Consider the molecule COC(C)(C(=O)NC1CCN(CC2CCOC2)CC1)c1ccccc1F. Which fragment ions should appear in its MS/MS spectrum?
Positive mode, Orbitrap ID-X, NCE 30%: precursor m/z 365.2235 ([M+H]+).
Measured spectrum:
365.2225 58
333.1968 100
168.1382 16
166.1225 91
140.1068 9
98.0962 64
96.0806 39
70.0650 20
